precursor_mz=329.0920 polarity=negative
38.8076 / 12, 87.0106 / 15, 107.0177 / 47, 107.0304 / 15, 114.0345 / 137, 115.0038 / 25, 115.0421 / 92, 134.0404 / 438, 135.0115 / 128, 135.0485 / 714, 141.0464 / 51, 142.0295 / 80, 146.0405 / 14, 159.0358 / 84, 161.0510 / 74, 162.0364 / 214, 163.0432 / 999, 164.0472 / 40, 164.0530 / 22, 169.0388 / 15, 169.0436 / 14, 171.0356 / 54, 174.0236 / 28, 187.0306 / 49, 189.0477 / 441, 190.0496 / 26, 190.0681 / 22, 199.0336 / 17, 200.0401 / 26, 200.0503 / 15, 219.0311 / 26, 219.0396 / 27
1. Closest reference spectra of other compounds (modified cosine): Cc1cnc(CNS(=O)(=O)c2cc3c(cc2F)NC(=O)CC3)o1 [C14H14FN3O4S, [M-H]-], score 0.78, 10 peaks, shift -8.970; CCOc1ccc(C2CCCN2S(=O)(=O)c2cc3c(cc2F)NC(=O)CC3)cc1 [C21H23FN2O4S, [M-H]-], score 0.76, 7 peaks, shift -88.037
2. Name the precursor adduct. [M-H]-
3. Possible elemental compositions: C15H14F4N2O2 (+0.4 ppm), C16H18F3O2P (-1.1 ppm), C14H28Cl2S2 (-5.1 ppm); 75 CHNOPSFCl formulas within 10 ppm
4. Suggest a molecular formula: C15H14F4N2O2
5. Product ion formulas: 162.0364 C9H5FNO-, 135.0485 C8H6FN-, 134.0404 C8H5FN-, 115.0421 C8H5N-, 114.0345 C8H4N-
6. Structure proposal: C=CCN(CC(F)(F)F)C(=O)c1cc2c(cc1F)NC(=O)CC2
7. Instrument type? Bruker timsTOF Pro 2
8. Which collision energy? 60 eV
9. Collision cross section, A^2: 171.5
